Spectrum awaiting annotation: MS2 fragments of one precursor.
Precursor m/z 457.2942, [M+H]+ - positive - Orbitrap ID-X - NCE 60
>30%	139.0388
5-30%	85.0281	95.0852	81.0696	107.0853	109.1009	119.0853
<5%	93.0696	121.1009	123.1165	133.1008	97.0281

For [M+H]+ the neutral molecule weighs 457.2942 - 1.0073 = 456.2869.
43 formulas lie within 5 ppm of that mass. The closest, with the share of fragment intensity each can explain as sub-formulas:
C28H40O5 -1.4 ppm, 100%
C25H41FO6 -3.9 ppm, 100%
C26H39F3O3 +3.9 ppm, 100%
C24H36N6O3 +4.5 ppm, 100%
Candidate C28H40O5 preferred (-1.4 ppm, RDBE 9); candidates such as C25H41FO6 achieve the same coverage only with more heteroatom kinds.
Fragment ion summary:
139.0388 C7H7O3+, loss of C21H34O2
121.1009 C9H13+, loss of C19H28O5
119.0853 C9H11+, loss of C19H30O5
109.1009 C8H13+, loss of C20H28O5
107.0853 C8H11+, loss of C20H30O5
95.0852 C7H11+, loss of C21H30O5
93.0696 C7H9+, loss of C21H32O5
85.0281 C4H5O2+, loss of C24H36O3
81.0696 C6H9+, loss of C22H32O5
It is Chevalone C, C28H40O5; SMILES string CC(=O)OC1CCC2(C)C(CCC3(C)C4Cc5c(oc(C)cc5=O)OC4(C)CCC32)C1(C)C.
Is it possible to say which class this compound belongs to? Naphthopyrans
